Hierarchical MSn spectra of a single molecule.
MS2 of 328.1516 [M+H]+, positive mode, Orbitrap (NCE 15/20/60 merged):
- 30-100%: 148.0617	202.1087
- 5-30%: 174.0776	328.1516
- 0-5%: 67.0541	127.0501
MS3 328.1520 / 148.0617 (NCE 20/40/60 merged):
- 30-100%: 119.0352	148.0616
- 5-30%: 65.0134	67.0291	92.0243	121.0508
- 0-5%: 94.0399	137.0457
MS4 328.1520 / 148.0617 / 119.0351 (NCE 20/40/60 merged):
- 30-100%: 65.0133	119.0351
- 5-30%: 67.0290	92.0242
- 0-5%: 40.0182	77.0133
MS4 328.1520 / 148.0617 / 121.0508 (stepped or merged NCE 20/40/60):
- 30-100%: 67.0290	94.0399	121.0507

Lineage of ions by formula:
C15H18N7O2+, minus C9H12N2O2 gives C6H6N5+, minus CH3N gives C5H3N4+
C15H18N7O2+, minus C9H12N2O2 gives C6H6N5+, minus CHN gives C5H5N4+
- State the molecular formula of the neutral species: C15H17N7O2
- Annotation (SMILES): C1CC(Oc2ncc(OC)cn2)CCN1c1ncnc2nc[nH]c12
